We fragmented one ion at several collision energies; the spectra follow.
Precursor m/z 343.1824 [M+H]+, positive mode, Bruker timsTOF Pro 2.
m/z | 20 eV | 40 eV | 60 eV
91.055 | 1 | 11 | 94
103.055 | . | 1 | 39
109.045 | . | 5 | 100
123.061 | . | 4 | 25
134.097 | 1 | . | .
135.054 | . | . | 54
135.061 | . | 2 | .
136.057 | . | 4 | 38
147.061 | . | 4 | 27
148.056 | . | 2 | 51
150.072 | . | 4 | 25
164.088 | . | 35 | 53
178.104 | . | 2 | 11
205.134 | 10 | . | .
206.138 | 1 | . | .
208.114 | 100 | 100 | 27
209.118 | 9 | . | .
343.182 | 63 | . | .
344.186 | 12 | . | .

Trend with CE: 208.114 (C12H15FNO+) dominant early, 109.045 (C7H6F+) dominant late.
fragments: 208.114 C12H15FNO+, 178.104 C11H13FN+, 164.088 C10H11FN+, 150.072 C9H9FN+, 148.056 C9H7FN+, 147.061 C10H8F+, 136.057 C8H7FN+, 123.061 C8H8F+
formula: C20H23FN2O2
smiles: CC(C(=O)NCc1ccccc1)N1CCOC(c2cccc(F)c2)C1
